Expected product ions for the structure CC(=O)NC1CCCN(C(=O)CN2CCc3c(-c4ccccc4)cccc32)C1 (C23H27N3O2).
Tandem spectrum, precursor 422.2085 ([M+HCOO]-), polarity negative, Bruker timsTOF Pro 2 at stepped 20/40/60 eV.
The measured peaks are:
mz: [376.2031,141.1036,234.0906,139.0887]
intensity: [100,39,8,4]
ann: ["C23H26N3O2-","C7H13N2O-",null,"C7H11N2O-"]
